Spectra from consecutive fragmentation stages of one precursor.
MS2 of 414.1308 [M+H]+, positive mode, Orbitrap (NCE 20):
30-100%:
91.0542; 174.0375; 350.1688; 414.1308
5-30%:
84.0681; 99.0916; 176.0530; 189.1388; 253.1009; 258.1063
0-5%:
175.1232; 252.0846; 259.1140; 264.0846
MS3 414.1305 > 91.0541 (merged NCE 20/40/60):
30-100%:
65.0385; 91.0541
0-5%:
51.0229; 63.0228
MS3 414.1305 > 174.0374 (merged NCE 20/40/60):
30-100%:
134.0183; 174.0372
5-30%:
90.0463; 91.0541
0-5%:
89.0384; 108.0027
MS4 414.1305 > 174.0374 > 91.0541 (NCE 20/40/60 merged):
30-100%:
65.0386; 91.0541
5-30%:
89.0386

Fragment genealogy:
C21H24N3O2S2+ -(C14H17N3O2S2)-> C7H7+
C21H24N3O2S2+ -(C11H16N2O2S)-> C10H8NS+ -(C3HNS)-> C7H7+
{"formula": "C21H23N3O2S2", "smiles": "O=S(=O)(Cc1ccccc1)N1CCN(Cc2nc(-c3ccccc3)cs2)CC1"}
